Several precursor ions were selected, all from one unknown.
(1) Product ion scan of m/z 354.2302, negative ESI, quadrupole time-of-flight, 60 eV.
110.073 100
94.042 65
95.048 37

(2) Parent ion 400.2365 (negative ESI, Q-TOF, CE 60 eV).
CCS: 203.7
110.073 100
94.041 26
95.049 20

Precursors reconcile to 355.2375 from 354.2302 as [M-H]-; 355.2383 from 400.2365 as [M+HCOO]-.
FORMULA	C20H29N5O
FRAGMENTS	from the [M-H]- precursor, 110.073 C5H8N3-, 95.048 C6H7O-, 94.042 C4H4N3-
SMILES	CC(C)c1nncn1CCNC(=O)C1CCCCN1Cc1ccccc1
